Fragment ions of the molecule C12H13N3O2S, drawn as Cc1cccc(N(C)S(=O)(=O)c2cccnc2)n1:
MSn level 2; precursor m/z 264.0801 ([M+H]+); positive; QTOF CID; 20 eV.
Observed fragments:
mz,intensity,formula
93.0584,70,C6H7N+
94.0660,163,C6H8N+
121.0774,55,C7H9N2+
122.0847,999,C7H10N2+
200.1192,54,
264.0813,776,C12H14N3O2S+
